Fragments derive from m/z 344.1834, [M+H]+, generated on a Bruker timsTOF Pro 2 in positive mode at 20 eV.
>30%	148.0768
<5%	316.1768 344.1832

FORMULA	C16H21N7O2
SMILES	CN(C)c1ccc(C(=O)N2CCN(C(=O)Cn3cnnn3)CC2)cc1
